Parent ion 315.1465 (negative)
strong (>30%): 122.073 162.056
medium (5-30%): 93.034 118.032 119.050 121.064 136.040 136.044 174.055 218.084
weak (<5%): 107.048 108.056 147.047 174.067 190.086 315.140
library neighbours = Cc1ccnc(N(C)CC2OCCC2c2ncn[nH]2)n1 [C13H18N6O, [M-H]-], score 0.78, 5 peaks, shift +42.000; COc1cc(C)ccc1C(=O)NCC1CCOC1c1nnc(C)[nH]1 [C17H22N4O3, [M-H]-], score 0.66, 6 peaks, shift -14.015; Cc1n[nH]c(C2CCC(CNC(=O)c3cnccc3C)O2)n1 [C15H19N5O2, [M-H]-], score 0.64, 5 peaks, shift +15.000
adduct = [M-H]-
formula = C16H20N4O3
precursor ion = C16H19N4O3-
fragments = 162.056 C9H8NO2-, 122.073 C6H8N3-, 93.034 C6H5O-
smiles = COc1ccccc1C(=O)NCC1CCC(c2nc(C)n[nH]2)O1
name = 2-methoxy-N-{[(2R,5S)-5-(3-methyl-1H-1,2,4-triazol-5-yl)oxolan-2-yl]methyl}benzamide
instrument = Bruker timsTOF Pro 2
collision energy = 40 eV
ccs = 173.4
